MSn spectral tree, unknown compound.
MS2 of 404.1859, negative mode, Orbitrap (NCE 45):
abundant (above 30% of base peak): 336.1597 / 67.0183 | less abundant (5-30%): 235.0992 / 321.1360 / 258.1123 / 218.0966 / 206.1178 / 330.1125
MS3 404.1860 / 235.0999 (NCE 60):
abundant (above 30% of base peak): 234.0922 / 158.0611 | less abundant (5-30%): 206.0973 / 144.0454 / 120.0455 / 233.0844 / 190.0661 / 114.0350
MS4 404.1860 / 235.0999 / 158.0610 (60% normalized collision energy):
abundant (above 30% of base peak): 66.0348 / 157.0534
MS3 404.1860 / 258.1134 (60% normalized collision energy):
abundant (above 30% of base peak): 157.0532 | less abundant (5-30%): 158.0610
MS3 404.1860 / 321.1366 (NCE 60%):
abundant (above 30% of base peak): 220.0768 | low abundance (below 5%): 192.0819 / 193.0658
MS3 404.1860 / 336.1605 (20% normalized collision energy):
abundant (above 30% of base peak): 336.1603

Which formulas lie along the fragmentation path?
C25H26NO4-, minus C9H13O3 gives C16H13NO-, minus C6H5 gives C10H8NO-
C25H26NO4-, minus C10H10O gives C15H16NO3-
C25H26NO4-, minus C5H7O gives C20H19NO3-
C25H26NO4-, minus C4H4O gives C21H22NO3-
- Adduct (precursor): [M-H]-
- Chemical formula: C25H27NO4
- Suggested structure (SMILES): c1ccc(C2C(C(=O)OCCCC)=C(C)NC3=C2C(=O)CC(c2ccccc2)C3)o1
- What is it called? butyl 4-(furan-2-yl)-2-methyl-5-oxo-7-phenyl-1,4,5,6,7,8-hexahydroquinoline-3-carboxylate
